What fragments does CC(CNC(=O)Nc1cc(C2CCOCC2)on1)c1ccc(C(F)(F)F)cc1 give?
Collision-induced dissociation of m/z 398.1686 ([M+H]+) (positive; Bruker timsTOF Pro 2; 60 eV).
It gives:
mz,RelativeIntensity,annotation
195.077,0.11,C9H11N2O3+
169.098,0.31,
167.068,0.09,
159.042,1.00,C8H6F3+
141.067,0.06,
123.056,0.05,
111.056,0.19,
109.046,0.14,
97.041,0.13,
96.082,0.04,C6H10N+
85.041,0.07,C3H5N2O+
83.050,0.09,C5H7O+
81.071,0.07,
80.051,0.07,
79.055,0.12,
77.040,0.06,
